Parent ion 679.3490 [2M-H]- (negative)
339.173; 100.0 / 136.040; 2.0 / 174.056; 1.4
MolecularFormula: C20H24N2O3. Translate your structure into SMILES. O=C(NCC1CN(Cc2ccccc2)CCCO1)c1cccc(O)c1. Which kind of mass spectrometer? Bruker timsTOF Pro 2. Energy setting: 60 eV. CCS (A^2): 249.9.
